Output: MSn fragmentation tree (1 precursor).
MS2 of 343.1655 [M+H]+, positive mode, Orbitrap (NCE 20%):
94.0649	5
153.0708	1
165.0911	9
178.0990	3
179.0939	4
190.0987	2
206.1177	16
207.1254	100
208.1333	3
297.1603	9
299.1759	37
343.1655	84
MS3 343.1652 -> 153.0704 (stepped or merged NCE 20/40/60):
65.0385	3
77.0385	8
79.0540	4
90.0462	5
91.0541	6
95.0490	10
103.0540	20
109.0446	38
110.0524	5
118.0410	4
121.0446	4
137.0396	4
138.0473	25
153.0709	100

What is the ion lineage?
C19H23N2O4+ -(C7H14N2O4)-> C12H9+
{"formula": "C19H22N2O4", "name": "2-(7,8-dimethoxy-2,3,4,5-tetrahydro-1H-3-benzazepin-3-yl)-2-(pyridin-3-yl)acetic acid", "smiles": "COc1cc2c(cc1OC)CCN(C(C(=O)O)c1cccnc1)CC2"}
